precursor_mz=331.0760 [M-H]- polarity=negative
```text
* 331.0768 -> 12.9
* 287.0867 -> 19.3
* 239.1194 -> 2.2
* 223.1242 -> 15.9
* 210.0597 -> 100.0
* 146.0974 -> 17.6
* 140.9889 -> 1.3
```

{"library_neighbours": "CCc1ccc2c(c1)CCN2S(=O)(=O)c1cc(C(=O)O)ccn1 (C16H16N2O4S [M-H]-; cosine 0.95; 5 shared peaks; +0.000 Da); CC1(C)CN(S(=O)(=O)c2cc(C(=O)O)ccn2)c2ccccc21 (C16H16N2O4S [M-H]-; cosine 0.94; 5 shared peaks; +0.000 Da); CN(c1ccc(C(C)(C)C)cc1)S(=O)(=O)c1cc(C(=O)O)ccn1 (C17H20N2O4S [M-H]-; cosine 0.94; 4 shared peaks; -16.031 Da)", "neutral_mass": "332.0831", "candidate_formulas": "C14H10F2N6O2 (-0.2 ppm), C16H16N2O4S (+0.6 ppm), C13H20ClF3O2S (+2.4 ppm), C21H13FO3 (-4.8 ppm), C12H9F5N6 (+7.2 ppm); 87 CHNOPSFCl formulas within 10 ppm", "formula": "C16H16N2O4S", "precursor_ion": "C16H15N2O4S-", "fragments": "287.0867 C15H15N2O2S-, 210.0597 C10H12NO2S-, 146.0974 C10H12N-", "smiles": "Cc1cc2c(cc1C)N(S(=O)(=O)c1cc(C(=O)O)ccn1)CC2", "name": "2-[(5,6-dimethyl-2,3-dihydro-1H-indol-1-yl)sulfonyl]pyridine-4-carboxylic acid", "instrument": "Bruker timsTOF Pro 2", "collision_energy": "20 eV", "ccs": "174.3"}
